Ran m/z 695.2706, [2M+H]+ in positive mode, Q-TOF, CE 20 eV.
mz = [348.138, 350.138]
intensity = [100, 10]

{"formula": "C17H21N3O3S", "smiles": "COc1cc2nc(C)sc2cc1NC(=O)CN1CCCCCC1=O"}
